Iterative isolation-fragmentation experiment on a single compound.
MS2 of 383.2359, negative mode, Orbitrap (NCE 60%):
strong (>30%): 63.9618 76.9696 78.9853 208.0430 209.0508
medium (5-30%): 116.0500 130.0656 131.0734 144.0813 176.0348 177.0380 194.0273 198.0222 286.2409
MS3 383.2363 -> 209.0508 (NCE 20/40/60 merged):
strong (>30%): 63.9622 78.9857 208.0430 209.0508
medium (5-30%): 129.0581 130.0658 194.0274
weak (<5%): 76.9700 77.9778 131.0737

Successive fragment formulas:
C20H35N2O3S- -(C10H24NO)-> C10H11NO2S-
Adduct: [M-H]-
Formula: C20H36N2O3S
Class: Phenylbutylamines
Name: Ibutilide
Smiles: CCCCCCCN(CC)CCCC(O)c1ccc(NS(C)(=O)=O)cc1
